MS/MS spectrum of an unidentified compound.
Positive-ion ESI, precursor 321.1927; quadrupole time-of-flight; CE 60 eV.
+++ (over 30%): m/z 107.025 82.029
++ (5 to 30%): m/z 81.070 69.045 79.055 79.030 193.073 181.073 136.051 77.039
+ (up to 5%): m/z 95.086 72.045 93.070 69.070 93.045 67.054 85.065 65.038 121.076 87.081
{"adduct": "[M+H]+", "formula": "C16H24N4O3", "groups": "aniline nitrogen; nitrile; pyrimidine", "smiles": "Cn1c(NCC2CCOC2C(C)(C)C)c(C#N)c(=O)n(C)c1=O"}
